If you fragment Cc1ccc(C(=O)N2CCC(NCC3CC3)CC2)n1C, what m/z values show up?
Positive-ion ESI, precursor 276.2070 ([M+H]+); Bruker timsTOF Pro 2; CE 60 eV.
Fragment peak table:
large (>30%)	122.0605 [C7H8NO+] / 94.0654 [C6H8N+]
medium (5-30%)	67.0541 [C5H7+] / 77.0381 [C6H5+]
small (<5%)	146.0975 / 93.0577 [C6H7N+] / 78.0337 [C5H4N+] / 65.0386 [C5H5+]
Collision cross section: 167.3
